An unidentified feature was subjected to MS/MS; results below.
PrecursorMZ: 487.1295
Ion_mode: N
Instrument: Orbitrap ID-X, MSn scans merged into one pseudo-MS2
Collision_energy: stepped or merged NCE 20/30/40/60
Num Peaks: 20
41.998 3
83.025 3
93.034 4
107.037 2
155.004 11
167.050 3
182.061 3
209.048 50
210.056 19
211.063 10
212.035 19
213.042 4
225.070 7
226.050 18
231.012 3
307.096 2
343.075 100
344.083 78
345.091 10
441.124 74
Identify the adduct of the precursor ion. [M+HCOO]-. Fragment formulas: 441.124 C21H21N4O5S-, 345.091 C17H17N2O4S-, 343.075 C17H15N2O4S-. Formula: C21H22N4O5S. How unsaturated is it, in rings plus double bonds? 13. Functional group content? amide, sulfonamide, benzene ring. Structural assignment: Cc1nc(COc2ccc(C(=O)Nc3ccc(S(=O)(=O)N(C)C4CC4)cc3)cc2)no1.
